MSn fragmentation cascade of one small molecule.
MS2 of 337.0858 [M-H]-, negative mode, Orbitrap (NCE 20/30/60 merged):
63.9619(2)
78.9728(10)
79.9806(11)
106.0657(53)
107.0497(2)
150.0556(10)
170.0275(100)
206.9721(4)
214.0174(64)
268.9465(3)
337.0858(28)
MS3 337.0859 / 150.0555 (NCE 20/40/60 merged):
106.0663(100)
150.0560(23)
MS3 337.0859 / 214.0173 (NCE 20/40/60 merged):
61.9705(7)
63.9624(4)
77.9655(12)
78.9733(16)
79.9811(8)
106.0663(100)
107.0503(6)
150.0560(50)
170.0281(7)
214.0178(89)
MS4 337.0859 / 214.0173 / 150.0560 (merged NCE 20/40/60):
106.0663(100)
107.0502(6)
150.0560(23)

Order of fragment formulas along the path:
C15H17N2O5S-, minus C7H9NO gives C8H8NO4S-
Formula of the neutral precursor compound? C15H18N2O5S
Write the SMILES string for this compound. Cc1cc(C(=O)O)ccc1S(=O)(=O)NC(C)c1c(C)noc1C
